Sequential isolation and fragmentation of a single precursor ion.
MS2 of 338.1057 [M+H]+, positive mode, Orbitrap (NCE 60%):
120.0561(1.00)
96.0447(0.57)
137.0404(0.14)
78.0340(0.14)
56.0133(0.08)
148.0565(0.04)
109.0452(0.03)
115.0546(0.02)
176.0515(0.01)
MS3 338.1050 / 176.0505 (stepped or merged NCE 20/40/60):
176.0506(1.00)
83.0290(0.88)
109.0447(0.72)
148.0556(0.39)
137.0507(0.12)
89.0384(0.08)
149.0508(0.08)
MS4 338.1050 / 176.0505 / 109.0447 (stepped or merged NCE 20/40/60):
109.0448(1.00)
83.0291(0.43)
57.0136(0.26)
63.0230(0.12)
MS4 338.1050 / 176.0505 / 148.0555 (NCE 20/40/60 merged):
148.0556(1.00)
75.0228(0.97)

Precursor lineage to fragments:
C17H13FN5O2+, minus C7H6N4O gives C10H7FNO+, minus C3HNO gives C7H6F+
C17H13FN5O2+, minus C7H6N4O gives C10H7FNO+, minus CO gives C9H7FN+
Molecular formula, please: C17H12FN5O2. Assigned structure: Cc1ccc(-c2nnc(Cc3nc(-c4ccccn4)no3)o2)cc1F. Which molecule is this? 2-(5-{[5-(3-fluoro-4-methylphenyl)-1,3,4-oxadiazol-2-yl]methyl}-1,2,4-oxadiazol-3-yl)pyridine.
